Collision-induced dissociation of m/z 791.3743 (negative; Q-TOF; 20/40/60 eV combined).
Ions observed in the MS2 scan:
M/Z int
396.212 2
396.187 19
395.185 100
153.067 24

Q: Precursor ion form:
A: [2M-H]-
Q: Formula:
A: C20H24N6O3
Q: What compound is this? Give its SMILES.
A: CC(NC(=O)CCN1C(=O)NC2(CCCC2)C1=O)c1ccc(-n2cncn2)cc1
